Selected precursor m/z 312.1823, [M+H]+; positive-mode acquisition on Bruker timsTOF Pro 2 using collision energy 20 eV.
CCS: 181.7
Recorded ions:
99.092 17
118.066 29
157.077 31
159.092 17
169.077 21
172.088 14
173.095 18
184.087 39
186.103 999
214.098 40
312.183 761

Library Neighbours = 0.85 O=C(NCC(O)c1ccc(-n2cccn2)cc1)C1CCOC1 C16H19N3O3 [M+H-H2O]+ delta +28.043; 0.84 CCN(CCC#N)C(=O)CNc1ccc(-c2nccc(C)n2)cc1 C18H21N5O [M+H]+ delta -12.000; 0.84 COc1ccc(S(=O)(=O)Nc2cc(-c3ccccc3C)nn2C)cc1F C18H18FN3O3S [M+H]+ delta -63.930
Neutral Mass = 311.1746
Candidate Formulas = C17H21N5O (+1.3 ppm), C15H26N3O2P (-4.0 ppm), C16H25NO5 (+5.6 ppm), C11H23F2N5O3 (-6.0 ppm); 21 CHNOPSFCl formulas within 10 ppm
Formula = C17H21N5O
Smiles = CCCCc1noc(CNc2cnn(-c3ccccc3)c2C)n1
